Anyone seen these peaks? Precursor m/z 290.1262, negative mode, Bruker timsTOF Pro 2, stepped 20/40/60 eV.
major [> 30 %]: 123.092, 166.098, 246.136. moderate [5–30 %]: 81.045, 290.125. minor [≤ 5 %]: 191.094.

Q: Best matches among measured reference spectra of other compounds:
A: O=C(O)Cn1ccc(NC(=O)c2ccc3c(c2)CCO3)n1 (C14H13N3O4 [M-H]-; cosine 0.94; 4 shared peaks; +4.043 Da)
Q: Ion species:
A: [M-H]-
Q: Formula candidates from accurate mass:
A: C13H17N5O3 (+1.2 ppm), C9H21F3N3O2P (+3.9 ppm), C8H18ClN9O (+4.1 ppm); 17 CHNOPSFCl formulas within 10 ppm
Q: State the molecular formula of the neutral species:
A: C13H17N5O3
Q: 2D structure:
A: Cc1c(C(=O)Nc2ccn(CC(=O)O)n2)cnn1C(C)C
